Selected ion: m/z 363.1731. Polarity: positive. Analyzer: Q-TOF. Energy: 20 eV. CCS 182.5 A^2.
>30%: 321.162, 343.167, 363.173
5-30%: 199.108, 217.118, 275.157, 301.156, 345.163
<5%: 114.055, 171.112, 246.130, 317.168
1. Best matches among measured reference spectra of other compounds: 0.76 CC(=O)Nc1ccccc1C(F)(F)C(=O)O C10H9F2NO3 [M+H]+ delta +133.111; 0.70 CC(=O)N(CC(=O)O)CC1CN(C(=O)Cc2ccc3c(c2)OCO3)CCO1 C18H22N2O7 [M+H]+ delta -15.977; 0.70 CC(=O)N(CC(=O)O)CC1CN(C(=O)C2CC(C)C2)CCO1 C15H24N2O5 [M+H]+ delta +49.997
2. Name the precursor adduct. [M+H]+
3. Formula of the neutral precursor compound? C16H24F2N2O5
4. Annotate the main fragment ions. 345.163 C16H23F2N2O4+; 343.167 C16H24FN2O5+; 321.162 C14H23F2N2O4+; 275.157 C13H21F2N2O2+; 217.118 C9H17N2O4+
5. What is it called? 2-(N-{[4-(4,4-difluorocyclohexanecarbonyl)morpholin-2-yl]methyl}acetamido)acetic acid
6. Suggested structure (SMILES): C1CN(C(=O)C2CCC(F)(F)CC2)CC(CN(CC(=O)O)C(C)=O)O1
